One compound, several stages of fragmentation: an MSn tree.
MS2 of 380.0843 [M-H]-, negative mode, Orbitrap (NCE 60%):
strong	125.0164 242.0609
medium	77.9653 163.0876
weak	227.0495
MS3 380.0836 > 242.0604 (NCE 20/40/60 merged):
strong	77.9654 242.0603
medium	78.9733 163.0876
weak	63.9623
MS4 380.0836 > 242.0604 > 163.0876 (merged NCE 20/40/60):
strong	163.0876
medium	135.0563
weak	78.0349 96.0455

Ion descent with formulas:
C17H19ClN3O3S- -(C8H7Cl)-> C9H12N3O3S- -(HNO2S)-> C9H11N2O-
1. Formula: C17H20ClN3O3S
2. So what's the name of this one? N-[2-(4-CHLOROPHENYL)ETHYL]-2-METHYL-1-OXO-1H,2H,3H,4H,5H-PYRROLO[1,2-A][1,4]DIAZEPINE-8-SULFONAMIDE
3. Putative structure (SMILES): O=S(=O)(NCCc1ccc(Cl)cc1)c1cc2n(c1)CCCN(C)C2=O
